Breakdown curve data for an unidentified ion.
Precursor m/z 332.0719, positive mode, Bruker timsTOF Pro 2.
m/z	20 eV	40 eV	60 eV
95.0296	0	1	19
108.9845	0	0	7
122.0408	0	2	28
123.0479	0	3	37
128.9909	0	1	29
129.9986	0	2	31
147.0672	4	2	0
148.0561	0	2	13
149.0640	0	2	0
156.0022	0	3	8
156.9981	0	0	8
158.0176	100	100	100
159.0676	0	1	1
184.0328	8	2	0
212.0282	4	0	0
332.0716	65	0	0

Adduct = [M+H]+
Fragments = 158.0176 C7H6ClFN+; 148.0561 C9H7FN+; 129.9986 C6H4ClF+; 128.9909 C6H3ClF+; 123.0479 C7H6FN+; 122.0408 C7H5FN+; 95.0296 C6H4F+
Formula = C15H11ClFN5O
Smiles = N#Cc1cnc(NC2CCN(c3ccc(F)c(Cl)c3)C2=O)cn1
